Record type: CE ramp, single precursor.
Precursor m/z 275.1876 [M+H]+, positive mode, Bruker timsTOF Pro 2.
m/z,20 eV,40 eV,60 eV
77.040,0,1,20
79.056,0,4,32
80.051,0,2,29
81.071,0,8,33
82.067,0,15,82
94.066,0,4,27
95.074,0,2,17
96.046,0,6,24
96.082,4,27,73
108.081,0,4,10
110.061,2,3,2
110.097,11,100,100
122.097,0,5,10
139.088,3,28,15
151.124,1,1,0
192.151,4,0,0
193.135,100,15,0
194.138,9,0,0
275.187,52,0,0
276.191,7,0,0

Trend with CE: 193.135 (C11H17N2O+) dominant early, 110.097 (C7H12N+) dominant late.
{"formula": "C15H22N4O", "name": "1-[(5-methyl-1,2-oxazol-3-yl)methyl]-2-[(4-methyl-1H-pyrazol-1-yl)methyl]piperidine", "smiles": "C1(Cn2cc(C)cn2)CCCCN1Cc1cc(C)on1"}
